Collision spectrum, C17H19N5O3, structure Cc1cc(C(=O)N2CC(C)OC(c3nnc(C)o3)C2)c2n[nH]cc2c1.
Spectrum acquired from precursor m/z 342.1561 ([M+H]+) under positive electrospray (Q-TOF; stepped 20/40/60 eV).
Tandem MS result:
strong, >30% at m/z 159.056.
medium, 5-30% at m/z 77.040 / 104.050 / 131.061 / 342.157.
